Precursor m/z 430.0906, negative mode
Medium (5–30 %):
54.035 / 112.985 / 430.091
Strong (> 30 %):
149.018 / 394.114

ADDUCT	[M+Cl]-
NEUTRAL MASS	395.1216
CANDIDATE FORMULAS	C12H28ClFN3O4PS (+0.3 ppm), C20H18FN5OS (-1.0 ppm), C14H26ClN5O2S2 (-1.1 ppm), C14H21Cl2F2N7 (+2.1 ppm); 72 CHNOPSFCl formulas within 5 ppm
FORMULA	C20H18FN5OS
FRAGMENTS	394.114 C20H17FN5OS-, 149.018 C7H5N2S-, 54.035 C3H4N-
NEUTRAL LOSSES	ClH (hydrogen chloride) to 394.114
SMILES	Cn1nc(-c2ccc(F)cc2)cc1C(=O)NCCn1ccc(-c2ccsc2)n1
INSTRUMENT	Orbitrap ID-X
COLLISION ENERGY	merged NCE 15/20/60
